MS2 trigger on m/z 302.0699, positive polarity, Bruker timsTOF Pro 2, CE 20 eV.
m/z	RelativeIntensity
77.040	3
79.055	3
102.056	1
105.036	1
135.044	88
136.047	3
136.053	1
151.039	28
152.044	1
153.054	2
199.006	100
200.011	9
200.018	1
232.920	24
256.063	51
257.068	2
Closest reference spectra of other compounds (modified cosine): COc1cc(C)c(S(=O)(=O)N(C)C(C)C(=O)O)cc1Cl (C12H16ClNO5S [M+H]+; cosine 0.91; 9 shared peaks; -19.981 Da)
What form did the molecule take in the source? [M+H]+
Molecular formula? C12H15NO6S
Product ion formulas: 256.063 C11H14NO4S+; 199.006 C8H7O4S+; 135.044 C8H7O2+
Moieties: carboxylic acid; sulfonamide; benzene ring
What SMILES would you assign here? O=S(=O)(c1cc2c(cc1C)OCO2)N(C)C(C)C(=O)O
